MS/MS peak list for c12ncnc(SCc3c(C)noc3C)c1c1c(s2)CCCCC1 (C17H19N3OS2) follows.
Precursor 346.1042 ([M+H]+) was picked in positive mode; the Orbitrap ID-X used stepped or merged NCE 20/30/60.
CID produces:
peaks = {
    43.0176: 26,
    68.0490: 415,
    110.0597: 261,
    156.9885: 38,
    180.9885: 26,
    237.0513: 1000,
    346.1038: 325
}
